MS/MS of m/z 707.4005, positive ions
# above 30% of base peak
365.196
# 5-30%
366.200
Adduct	[2M+Na]+
Formula	C19H26N4O2
Rdbe	9
Instrument	Bruker timsTOF Pro 2
Collision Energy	20 eV
Ccs	274.9
